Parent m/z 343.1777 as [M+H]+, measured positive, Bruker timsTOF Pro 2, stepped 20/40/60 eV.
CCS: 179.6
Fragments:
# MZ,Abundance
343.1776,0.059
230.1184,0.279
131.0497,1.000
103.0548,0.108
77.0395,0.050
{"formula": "C18H22N4O3", "smiles": "CCn1c(C2CC(OC)CN2Cc2coc3ccccc23)n[nH]c1=O", "name": "3-[(2S,4S)-1-[(1-benzofuran-3-yl)methyl]-4-methoxypyrrolidin-2-yl]-4-ethyl-4,5-dihydro-1H-1,2,4-triazol-5-one"}
